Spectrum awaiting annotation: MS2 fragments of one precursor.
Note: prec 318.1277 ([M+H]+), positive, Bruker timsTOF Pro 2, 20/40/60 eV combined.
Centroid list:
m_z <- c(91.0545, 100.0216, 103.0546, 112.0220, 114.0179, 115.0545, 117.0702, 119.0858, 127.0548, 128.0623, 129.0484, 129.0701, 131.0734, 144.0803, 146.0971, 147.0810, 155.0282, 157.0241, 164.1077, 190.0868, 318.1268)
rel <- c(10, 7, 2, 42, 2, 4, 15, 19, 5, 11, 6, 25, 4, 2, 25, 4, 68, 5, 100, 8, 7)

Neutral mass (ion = [M+H]+): 318.1277 - 1.0073 = 317.1204 Da.
Only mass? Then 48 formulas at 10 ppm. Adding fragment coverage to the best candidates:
C13H20FN3O3S -1.6 ppm, 96%
C16H19N3O2S +2.0 ppm, 98%
C11H20ClN7S +4.7 ppm, 94%
Fragment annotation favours C16H19N3O2S, with a +2.0 ppm error and RDBE of 9.
Fragment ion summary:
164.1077 C10H14NO+, loss of C6H6N2OS
155.0282 C6H7N2OS+, loss of C10H13NO
146.0971 C10H12N+, loss of C6H8N2O2S
129.0701 C10H9+, loss of C6H11N3O2S
112.0220 C5H6NS+, loss of C11H14N2O2
Structural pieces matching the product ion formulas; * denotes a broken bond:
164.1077 *N1CCc2ccccc2C1CO
155.0282 *C(=O)NCCc1nccs1
146.0971 *CC1c2ccccc2CCN1*
112.0220 *CCc1nccs1
So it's O=C(NCCc1nccs1)N1CCc2ccccc2C1CO, which fits C16H19N3O2S.
A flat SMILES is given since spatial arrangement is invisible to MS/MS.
